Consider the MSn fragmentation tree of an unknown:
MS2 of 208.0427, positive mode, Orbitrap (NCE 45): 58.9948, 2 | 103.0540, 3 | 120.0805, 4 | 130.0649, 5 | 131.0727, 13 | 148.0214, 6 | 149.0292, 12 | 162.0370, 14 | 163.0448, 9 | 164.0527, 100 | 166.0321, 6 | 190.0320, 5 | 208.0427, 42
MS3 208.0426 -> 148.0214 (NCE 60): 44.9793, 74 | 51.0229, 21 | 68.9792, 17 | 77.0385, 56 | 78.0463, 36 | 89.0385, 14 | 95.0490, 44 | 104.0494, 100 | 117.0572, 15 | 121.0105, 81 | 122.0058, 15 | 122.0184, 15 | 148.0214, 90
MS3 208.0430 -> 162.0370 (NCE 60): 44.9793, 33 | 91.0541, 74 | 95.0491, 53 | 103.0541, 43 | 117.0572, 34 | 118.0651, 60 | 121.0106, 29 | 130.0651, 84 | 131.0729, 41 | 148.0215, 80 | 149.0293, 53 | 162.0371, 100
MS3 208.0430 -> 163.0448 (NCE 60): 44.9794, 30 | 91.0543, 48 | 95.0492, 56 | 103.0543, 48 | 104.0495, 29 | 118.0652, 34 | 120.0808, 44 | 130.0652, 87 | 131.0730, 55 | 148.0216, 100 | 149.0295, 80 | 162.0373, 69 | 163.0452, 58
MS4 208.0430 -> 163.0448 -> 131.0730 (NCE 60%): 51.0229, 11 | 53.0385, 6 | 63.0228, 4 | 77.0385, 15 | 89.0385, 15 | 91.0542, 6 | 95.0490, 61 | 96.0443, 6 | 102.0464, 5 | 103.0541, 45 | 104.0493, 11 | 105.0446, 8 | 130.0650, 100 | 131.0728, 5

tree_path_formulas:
C10H10NO2S+ -(C2H4O2)-> C8H6NS+
C10H10NO2S+ -(CH2O2)-> C9H8NS+
C10H10NO2S+ -(CHO2)-> C9H9NS+ -(S)-> C9H9N+
adduct: [M+H]+
formula: C10H9NO2S
smiles: Cc1ccnc2sc(C(=O)O)c(C)c12
